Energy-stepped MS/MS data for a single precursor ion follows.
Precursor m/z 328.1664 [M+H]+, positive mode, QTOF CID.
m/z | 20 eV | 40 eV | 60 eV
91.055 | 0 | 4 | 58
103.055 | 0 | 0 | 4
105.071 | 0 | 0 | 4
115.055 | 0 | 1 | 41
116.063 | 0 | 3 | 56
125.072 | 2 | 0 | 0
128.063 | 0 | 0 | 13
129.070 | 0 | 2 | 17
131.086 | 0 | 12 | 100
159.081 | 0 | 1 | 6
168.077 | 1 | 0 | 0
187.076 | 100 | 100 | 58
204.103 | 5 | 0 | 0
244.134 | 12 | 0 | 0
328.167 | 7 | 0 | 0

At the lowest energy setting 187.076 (C12H11O2+) is the base peak; at the highest, 131.086 (C10H11+) is.
Major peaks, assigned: 244.134 C15H18NO2+; 187.076 C12H11O2+; 131.086 C10H11+; 129.070 C10H9+; 128.063 C10H8+; 116.063 C9H8+; 115.055 C9H7+. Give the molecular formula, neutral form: C18H21N3O3. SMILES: Cc1noc(C(C)(C)NC(=O)c2oc3c(C)ccc(C)c3c2C)n1.
